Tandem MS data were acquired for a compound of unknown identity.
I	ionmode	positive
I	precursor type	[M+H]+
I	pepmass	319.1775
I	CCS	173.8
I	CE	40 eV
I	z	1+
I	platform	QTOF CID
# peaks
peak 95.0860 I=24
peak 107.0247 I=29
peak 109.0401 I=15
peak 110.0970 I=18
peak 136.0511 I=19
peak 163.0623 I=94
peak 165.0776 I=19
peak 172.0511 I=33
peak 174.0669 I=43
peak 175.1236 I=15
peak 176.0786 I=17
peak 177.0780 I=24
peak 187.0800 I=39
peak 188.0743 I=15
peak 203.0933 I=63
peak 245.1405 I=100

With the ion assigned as [M+H]+, the free molecule has mass 319.1775 - 1.0073 = 318.1702.
The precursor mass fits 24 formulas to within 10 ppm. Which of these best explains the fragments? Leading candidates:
C16H22N4O3 +3.2 ppm, 88%
C16H22F4N2 -5.3 ppm, 80%
C12H26F3N2O2P +5.7 ppm, 70%
C16H22N4O3 explains the most fragment signal, so it is taken as the formula (+3.2 ppm, 8 rings plus double bonds).
Peak-by-peak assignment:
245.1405 C13H17N4O+, loss of C3H6O2
203.0933 C10H11N4O+, loss of C6H12O2
177.0780 C8H9N4O+, loss of C8H14O2
174.0669 C9H8N3O+, loss of C7H15NO2
172.0511 C9H6N3O+, loss of C7H17NO2
165.0776 C7H9N4O+, loss of C9H14O2
163.0623 C7H7N4O+, loss of C9H16O2
136.0511 C6H6N3O+, loss of C10H17NO2
95.0860 C7H11+, loss of C9H12N4O3
Cleavage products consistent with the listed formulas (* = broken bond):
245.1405 *C1(C(C)C)CCN(c2ncnc3onc(C)c23)C1
203.0933 *C1(*)CCN(c2ncnc3onc(C)c23)C1
136.0511 *c1ncnc2onc(C)c12
Confirmed: C(=O)(OCC)C1(C(C)C)CCN(c2ncnc3onc(C)c23)C1 (C16H22N4O3).
